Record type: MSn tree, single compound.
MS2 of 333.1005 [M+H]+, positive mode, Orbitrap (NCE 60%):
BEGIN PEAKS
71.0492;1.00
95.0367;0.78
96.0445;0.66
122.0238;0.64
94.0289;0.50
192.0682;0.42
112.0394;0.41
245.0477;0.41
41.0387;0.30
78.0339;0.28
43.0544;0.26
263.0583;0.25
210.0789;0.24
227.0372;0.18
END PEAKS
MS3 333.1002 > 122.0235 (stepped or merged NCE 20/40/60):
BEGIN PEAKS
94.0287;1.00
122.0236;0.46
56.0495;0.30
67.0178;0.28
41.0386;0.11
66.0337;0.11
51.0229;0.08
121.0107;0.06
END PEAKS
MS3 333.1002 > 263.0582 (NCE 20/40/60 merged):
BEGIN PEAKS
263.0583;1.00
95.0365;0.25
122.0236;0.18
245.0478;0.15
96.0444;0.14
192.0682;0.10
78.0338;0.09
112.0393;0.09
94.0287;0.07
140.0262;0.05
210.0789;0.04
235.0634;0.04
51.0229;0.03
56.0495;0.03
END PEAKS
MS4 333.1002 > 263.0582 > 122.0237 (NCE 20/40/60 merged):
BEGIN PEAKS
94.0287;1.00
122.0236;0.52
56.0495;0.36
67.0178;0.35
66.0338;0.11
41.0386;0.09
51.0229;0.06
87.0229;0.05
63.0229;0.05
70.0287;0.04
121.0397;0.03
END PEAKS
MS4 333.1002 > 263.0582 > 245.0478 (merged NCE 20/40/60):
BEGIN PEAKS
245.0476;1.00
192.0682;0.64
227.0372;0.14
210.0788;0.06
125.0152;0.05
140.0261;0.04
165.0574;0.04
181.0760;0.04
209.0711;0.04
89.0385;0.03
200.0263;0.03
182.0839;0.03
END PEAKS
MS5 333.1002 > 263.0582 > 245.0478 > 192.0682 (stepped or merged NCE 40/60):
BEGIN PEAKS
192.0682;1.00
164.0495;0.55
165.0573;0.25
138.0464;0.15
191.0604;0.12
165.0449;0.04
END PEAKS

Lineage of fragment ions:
C17H18ClN2O3+ -(C11H14ClNO)-> C6H4NO2+
C17H18ClN2O3+ -(C4H6O)-> C13H12ClN2O2+ -(C7H8ClN)-> C6H4NO2+
C17H18ClN2O3+ -(C4H6O)-> C13H12ClN2O2+ -(H2O)-> C13H10ClN2O+ -(ClH2O)-> C13H8N2+
1. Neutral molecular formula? C17H17ClN2O3
2. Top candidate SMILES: Cc1ccc(Cl)cc1NC(=O)c1ccnc(OC2CCOC2)c1
